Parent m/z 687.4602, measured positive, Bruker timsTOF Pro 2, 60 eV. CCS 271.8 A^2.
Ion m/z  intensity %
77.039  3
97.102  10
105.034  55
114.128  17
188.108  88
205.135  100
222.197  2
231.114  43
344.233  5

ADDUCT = [2M+H]+
FORMULA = C20H29N3O2
SMILES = CC1(CNC(=O)NC2CCN(C(=O)c3ccccc3)CC2)CCCC1
